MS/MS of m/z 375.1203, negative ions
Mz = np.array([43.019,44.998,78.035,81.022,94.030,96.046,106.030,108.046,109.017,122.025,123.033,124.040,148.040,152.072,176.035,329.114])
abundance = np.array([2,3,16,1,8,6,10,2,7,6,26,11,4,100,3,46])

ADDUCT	[M+HCOO]-
FORMULA	C17H18N2O5
PRECURSOR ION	C18H19N2O7-
FRAGMENTS	329.114 C17H17N2O5-, 152.072 C8H10NO2-, 124.040 C6H6NO2-, 123.033 C6H5NO2-, 78.035 C5H4N-
NEUTRAL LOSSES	CH2O2 (formic acid from the adduct) to 329.114
SMILES	CCOc1cn(C)c(C(=O)NCc2ccc3c(c2)OCO3)cc1=O
INSTRUMENT	Orbitrap ID-X, MSn scans merged into one pseudo-MS2
COLLISION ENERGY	stepped or merged NCE 15/20/40/60
